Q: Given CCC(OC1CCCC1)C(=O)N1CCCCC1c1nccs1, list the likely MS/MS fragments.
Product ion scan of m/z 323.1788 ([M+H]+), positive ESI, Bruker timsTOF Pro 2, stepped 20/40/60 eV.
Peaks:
strong (>30%): 84.082 86.007 124.112 169.080 209.111 255.117 323.180
medium (5-30%): 70.066 109.102 127.112 152.053 237.106
weak (<5%): 98.006 100.022 124.022 137.030
Ion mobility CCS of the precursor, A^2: 175.2
